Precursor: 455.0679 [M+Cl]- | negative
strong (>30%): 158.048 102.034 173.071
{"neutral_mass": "420.0989", "formula": "C22H17ClN4O3", "fragments": "173.071 C10H9N2O-", "smiles": "Cn1nc(CC(=O)Nc2ccc(Oc3ccncc3)c(Cl)c2)c2ccccc2c1=O", "instrument": "Orbitrap ID-X", "collision_energy": "NCE 60"}
